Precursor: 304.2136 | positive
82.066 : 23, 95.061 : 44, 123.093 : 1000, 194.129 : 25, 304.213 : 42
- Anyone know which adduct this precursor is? [M+H]+
- Molecular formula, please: C16H25N5O
- For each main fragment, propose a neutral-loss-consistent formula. 123.093 C7H11N2+; 95.061 C5H7N2+
- Structure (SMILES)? CCc1nn(C)cc1CNC1CCCOC1c1nccn1C
- Instrument: Bruker timsTOF Pro 2
- Collision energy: 20/40/60 eV combined
- Collision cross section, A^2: 172.1
